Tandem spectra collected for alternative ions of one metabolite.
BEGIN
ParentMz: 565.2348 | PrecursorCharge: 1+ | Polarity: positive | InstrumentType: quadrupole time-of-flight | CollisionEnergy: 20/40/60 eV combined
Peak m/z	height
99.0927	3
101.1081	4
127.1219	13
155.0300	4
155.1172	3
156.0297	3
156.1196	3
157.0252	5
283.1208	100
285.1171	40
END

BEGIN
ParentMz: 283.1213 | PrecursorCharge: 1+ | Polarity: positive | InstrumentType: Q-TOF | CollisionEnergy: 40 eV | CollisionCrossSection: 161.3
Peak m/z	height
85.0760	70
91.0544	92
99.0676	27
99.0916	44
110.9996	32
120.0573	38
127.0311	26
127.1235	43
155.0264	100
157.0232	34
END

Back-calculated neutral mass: 282.1138 from 565.2348 as [2M+H]+; 282.1140 from 283.1213 as [M+H]+.
Which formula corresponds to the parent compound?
C14H19ClN2O2
Fragmentation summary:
from the [2M+H]+ precursor, 283.1208 C14H20ClN2O2+, 127.1219 C7H15N2+, 101.1081 C5H13N2+, 99.0927 C5H11N2+
Assigned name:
2-(2-chlorophenoxy)-1-(3-methylpiperazin-1-yl)propan-1-one
Elucidated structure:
CC1CN(C(=O)C(C)Oc2ccccc2Cl)CCN1
